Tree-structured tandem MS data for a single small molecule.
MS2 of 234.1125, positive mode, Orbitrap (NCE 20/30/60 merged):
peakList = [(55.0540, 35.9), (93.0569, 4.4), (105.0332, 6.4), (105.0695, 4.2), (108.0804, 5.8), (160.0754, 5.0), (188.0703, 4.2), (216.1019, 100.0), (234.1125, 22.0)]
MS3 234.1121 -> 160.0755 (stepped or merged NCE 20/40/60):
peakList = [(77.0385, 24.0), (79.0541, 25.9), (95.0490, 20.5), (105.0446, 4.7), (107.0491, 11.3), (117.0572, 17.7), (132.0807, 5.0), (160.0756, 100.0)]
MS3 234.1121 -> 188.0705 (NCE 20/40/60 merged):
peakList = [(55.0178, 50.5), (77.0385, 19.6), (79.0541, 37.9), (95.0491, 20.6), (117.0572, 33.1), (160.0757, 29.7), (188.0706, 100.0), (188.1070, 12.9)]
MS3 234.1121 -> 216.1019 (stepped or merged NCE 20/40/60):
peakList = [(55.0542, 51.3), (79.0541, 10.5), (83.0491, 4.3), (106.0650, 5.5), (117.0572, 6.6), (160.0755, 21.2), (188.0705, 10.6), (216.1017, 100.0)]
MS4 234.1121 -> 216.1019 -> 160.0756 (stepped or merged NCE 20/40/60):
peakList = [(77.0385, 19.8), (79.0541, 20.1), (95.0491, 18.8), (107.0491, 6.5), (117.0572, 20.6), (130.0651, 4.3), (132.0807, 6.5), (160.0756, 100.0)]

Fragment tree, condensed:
C13H16NO3+ -(C3H6O2)-> C10H10NO+
C13H16NO3+ -(C2H6O)-> C11H10NO2+
C13H16NO3+ -(H2O)-> C13H14NO2+ -(C3H4O)-> C10H10NO+
1. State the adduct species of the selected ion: [M+H]+
2. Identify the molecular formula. C13H15NO3
3. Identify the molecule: 3-[(cyclobutylcarbonyl)amino]-4-methylbenzoic acid
4. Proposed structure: Cc1ccc(C(=O)O)cc1NC(=O)C1CCC1
